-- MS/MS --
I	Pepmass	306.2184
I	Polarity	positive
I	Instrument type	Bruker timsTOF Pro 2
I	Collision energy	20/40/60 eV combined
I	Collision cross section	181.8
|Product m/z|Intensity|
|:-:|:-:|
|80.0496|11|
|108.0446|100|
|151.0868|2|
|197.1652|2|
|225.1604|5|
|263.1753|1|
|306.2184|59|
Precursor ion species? [M+H]+
Neutral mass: 305.2103
Precursor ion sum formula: C17H28N3O2+
Main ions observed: 225.1604 C12H21N2O2+, 108.0446 C6H6NO+, 80.0496 C5H6N+
Which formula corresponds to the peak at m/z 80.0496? C5H6N+
Q: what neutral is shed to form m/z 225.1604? C5H7N
Best-fit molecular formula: C17H27N3O2
Note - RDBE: 6
Functional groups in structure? amide; tertiary amine; piperazine
What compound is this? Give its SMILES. Cn1cccc1C(=O)N1CCN(CC2CC(C)(C)CO2)CC1
